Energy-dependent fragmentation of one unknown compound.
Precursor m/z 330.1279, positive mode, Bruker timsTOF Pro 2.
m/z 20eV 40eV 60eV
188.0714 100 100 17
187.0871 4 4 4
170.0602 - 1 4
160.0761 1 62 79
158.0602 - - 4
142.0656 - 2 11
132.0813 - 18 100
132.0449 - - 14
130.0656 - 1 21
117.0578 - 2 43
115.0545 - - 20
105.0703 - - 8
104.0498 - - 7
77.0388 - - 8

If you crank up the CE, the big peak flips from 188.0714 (C11H10NO2+) to 132.0813 (C9H10N+).
Question: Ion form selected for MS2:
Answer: [M+H]+
Question: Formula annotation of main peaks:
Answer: 188.0714 C11H10NO2+; 160.0761 C10H10NO+; 142.0656 C10H8N+; 132.0813 C9H10N+; 132.0449 C8H6NO+; 130.0656 C9H8N+; 117.0578 C8H7N+; 115.0545 C9H7+
Question: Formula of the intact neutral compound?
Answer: C17H19N3O2S
Question: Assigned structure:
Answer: Cc1cnc(C(C)NC(=O)c2ccccc2N2CCCC2=O)s1
